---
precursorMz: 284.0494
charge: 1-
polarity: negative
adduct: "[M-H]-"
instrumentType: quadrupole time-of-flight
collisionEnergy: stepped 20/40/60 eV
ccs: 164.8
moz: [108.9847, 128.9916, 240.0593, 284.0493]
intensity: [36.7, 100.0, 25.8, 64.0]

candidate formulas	C13H13ClFNO3 (-0.4 ppm), C9H14F2NO5P (-3.8 ppm), C13H16ClNO2S (-8.2 ppm); 41 CHNOPSFCl formulas within 10 ppm
formula	C13H13ClFNO3
groups	carboxylic acid; amide; benzene ring; pyrrolidine; aryl fluoride; aryl chloride
smiles	CC1(C(=O)O)CCN(C(=O)c2ccc(Cl)cc2F)C1
name	1-(4-chloro-2-fluorobenzoyl)-3-methylpyrrolidine-3-carboxylic acid
